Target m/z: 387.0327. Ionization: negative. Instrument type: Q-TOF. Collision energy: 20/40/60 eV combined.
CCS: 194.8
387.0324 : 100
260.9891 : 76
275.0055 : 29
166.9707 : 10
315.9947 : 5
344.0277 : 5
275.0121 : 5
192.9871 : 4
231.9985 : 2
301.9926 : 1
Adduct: [M-H]-
Neutral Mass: 388.0397
Candidate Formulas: C17H13ClN4O3S (+0.7 ppm), C9H20Cl2FN2O7P (+7.9 ppm), C17H12N2O7S (+8.9 ppm), C21H13N2O2PS (-9.2 ppm); 230 CHNOPSFCl formulas within 10 ppm
Formula: C17H13ClN4O3S
Precursor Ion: C17H12ClN4O3S-
Rdbe: 13
Smiles: O=C(COc1ncnc2scc(-c3ccc(Cl)cc3)c12)N1CCNC1=O
